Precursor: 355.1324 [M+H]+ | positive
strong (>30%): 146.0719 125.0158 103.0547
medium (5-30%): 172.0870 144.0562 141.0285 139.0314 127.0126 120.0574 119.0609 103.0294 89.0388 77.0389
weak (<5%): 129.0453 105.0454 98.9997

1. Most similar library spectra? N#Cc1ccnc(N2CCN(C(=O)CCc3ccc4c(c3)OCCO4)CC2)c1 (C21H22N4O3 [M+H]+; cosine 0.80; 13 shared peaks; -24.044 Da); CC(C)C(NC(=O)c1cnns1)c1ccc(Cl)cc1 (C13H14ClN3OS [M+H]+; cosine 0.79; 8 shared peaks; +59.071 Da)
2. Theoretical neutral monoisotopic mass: 354.1247
3. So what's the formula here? C19H19ClN4O
4. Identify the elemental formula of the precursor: C19H20ClN4O+
5. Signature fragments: 125.0158 = chlorobenzyl, 77.0389 = phenyl
6. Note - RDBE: 12
7. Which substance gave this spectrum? 2-{4-[3-(4-chlorophenyl)propanoyl]piperazin-1-yl}pyridine-4-carbonitrile
8. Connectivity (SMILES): N#Cc1ccnc(N2CCN(C(=O)CCc3ccc(Cl)cc3)CC2)c1
9. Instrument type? Bruker timsTOF Pro 2
10. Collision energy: 60 eV
11. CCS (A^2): 178.7
